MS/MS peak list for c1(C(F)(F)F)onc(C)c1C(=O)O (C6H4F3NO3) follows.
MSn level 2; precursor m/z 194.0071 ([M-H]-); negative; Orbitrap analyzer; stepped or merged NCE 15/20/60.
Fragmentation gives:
INTENSE [> 30 %]: 150.017 [C5H3F3NO-] | MODERATE [5–30 %]: 65.998 [C3NO-], 68.995 [CF3-], 92.995, 100.020 | FAINT [≤ 5 %]: 41.998, 194.007 [C6H3F3NO3-]
